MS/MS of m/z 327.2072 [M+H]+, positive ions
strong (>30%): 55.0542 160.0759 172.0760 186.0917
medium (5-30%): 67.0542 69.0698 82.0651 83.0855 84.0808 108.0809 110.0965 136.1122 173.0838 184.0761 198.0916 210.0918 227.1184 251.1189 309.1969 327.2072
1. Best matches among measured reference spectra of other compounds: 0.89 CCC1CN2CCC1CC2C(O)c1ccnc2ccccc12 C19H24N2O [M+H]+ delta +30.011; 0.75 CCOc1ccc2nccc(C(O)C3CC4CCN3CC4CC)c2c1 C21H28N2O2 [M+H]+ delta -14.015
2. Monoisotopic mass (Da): 326.1994
3. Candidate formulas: C12H28ClFN6O (+0.6 ppm), C11H28FN6O2P (+1.2 ppm), C14H32Cl2N4 (-1.5 ppm), C20H26N2O2 (+1.5 ppm), C15H27ClN6 (+4.1 ppm); 14 CHNOPSFCl formulas within 5 ppm
4. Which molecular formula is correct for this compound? C20H26N2O2
5. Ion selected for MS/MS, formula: C20H27N2O2+
6. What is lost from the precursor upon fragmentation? H2O (water) to 309.1969
7. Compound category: Alkaloids and derivatives / Cinchona alkaloids
8. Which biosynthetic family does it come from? Alkaloids > Tryptophan alkaloids
9. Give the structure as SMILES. c1cnc2ccc(OC)cc2c1C(O)C1CC2CCN1CC2CC
10. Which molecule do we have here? Hydroquinine
11. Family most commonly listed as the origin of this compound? Rubiaceae
12. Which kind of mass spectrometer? Orbitrap ID-X
13. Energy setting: NCE 60%
